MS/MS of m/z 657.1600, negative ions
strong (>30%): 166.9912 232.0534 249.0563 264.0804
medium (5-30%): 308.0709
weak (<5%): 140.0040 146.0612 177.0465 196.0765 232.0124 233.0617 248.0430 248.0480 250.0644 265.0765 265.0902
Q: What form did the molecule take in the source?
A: [2M-H]-
Q: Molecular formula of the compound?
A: C15H17ClFNO4
Q: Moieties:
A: carboxylic acid; amide; methoxy; benzene ring; pyrrolidine; aryl chloride
Q: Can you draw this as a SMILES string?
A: COc1ccc(Cl)cc1CC(=O)N1CCC(CF)(C(=O)O)C1
Q: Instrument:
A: Bruker timsTOF Pro 2
Q: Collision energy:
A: 60 eV
Q: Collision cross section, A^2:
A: 233.3
